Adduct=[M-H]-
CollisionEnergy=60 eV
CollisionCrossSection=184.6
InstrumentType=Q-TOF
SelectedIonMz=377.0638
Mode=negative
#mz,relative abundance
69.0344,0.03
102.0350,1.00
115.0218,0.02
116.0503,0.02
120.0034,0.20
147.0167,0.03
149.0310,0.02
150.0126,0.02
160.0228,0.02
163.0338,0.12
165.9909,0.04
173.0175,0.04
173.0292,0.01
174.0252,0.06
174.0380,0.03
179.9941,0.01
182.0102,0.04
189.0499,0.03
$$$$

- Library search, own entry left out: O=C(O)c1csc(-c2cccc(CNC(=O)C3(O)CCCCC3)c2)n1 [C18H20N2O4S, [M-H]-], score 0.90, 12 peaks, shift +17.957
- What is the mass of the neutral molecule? 378.0708
- Chemical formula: C17H18N2O4S2
- MS2 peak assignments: 174.0380 C10H8NS-; 102.0350 C7H4N-; 69.0344 C4H5O-
- Double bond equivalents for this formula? 10
- SMILES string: O=C(O)c1csc(-c2cccc(CNC(=O)C3(O)CCSCC3)c2)n1
